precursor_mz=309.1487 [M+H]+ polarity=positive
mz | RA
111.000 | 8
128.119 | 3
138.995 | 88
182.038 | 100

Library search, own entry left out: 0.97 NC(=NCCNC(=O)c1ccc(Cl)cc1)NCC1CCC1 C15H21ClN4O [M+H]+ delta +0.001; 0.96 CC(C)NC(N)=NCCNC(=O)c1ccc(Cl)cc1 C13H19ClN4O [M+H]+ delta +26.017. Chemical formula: C15H21ClN4O. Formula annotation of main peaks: 182.038 C9H9ClNO+; 138.995 C7H4ClO+; 111.000 C6H4Cl+. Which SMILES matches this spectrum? NC(=NCCNC(=O)c1ccc(Cl)cc1)NCCC1CC1. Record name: N-[2-({amino[(2-cyclopropylethyl)amino]methylidene}amino)ethyl]-4-chlorobenzamide. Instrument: Bruker timsTOF Pro 2. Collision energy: 40 eV. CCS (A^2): 181.0.
